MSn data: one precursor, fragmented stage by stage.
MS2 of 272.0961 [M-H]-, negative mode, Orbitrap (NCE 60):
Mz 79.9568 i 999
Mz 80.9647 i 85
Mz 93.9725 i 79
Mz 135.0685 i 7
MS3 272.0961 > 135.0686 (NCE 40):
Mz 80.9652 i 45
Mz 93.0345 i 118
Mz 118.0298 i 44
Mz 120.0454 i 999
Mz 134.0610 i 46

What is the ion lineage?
C12H18NO4S- -(C4H9O3S)-> C8H9NO-
1. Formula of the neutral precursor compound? C12H19NO4S
2. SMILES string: N(CC)(CCCS(=O)(=O)O)c1cccc(OC)c1
